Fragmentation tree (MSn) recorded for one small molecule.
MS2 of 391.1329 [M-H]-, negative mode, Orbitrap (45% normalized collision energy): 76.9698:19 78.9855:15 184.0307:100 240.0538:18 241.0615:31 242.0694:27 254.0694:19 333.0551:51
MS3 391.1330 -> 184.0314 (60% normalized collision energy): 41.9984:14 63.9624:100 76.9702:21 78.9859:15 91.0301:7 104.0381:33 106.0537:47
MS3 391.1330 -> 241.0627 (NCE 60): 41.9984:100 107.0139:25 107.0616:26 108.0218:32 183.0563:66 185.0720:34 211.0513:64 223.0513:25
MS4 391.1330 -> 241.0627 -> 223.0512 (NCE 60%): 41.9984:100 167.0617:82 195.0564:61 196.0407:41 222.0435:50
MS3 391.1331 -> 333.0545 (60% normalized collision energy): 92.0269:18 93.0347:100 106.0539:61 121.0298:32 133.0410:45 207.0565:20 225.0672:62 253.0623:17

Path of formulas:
C19H23N2O5S- -(C12H15O3)-> C7H8N2O2S-
C19H23N2O5S- -(C4H10)-> C15H13N2O5S-
- Which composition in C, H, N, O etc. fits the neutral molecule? C19H24N2O5S
- Please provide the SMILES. CCCOc1ccc(C(=O)Nc2cccc(NS(C)(=O)=O)c2)cc1OCC
